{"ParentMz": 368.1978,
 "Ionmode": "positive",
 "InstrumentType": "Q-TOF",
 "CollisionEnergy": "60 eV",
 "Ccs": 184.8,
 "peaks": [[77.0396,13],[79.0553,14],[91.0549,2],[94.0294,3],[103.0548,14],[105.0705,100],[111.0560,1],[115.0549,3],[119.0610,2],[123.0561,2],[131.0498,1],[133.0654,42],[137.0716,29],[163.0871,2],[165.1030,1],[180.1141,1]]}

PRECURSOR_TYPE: [M+H]+. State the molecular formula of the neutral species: C21H25N3O3. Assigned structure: CCOc1cccc(N2CCN(C(=O)C3CCOc4ccccc43)CC2)n1.
